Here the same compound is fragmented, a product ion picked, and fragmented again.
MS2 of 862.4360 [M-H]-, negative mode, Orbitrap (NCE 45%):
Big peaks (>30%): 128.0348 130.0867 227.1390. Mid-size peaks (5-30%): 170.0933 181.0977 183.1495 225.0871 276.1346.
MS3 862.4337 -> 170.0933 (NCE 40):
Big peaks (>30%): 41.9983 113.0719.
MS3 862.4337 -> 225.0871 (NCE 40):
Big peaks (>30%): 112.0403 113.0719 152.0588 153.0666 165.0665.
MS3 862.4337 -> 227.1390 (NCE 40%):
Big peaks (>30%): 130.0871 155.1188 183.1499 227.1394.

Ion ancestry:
C44H60N7O11- -(C33H41N5O8)-> C11H19N2O3-
Question: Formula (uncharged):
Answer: C44H61N7O11
Question: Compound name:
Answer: H-Tyr-Pro-Phe-Val-Glu-Pro-Ile-OH
Question: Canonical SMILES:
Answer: CCC(C)C(NC(=O)C1CCCN1C(=O)C(CCC(=O)O)NC(=O)C(NC(=O)C(Cc1ccccc1)NC(=O)C1CCCN1C(=O)C(N)Cc1ccc(O)cc1)C(C)C)C(=O)O
